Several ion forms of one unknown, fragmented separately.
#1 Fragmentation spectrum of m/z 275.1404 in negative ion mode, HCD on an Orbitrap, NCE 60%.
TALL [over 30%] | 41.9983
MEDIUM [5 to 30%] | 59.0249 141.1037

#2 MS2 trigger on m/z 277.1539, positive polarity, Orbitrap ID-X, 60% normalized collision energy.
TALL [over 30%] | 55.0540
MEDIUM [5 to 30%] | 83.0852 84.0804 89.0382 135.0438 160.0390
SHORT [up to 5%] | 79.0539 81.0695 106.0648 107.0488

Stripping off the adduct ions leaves 276.1477 from 275.1404 as [M-H]-; 276.1466 from 277.1539 as [M+H]+.
- Molecular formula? C15H20N2O3
- Assigned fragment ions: from the [M-H]- precursor, 141.1037 C7H13N2O-; 59.0249 CH3N2O-; 41.9983 CNO-
- Top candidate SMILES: CC1(C)CCCN1C(=O)NCc1cccc(C(=O)O)c1
